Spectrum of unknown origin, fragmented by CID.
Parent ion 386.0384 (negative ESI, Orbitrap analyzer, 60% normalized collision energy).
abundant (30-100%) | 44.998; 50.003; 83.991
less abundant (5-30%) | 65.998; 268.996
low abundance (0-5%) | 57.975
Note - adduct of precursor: [M+HCOO]-
What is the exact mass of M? 341.0401
Annotate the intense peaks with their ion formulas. 268.996 C11H7ClFN2OS-; 83.991 C3H2NS-
What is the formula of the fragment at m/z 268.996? C11H7ClFN2OS-
Top-ranked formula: C14H13ClFN3O2S
Translate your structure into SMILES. CCNC(=O)c1nc(C(=O)NCc2ccc(F)c(Cl)c2)cs1
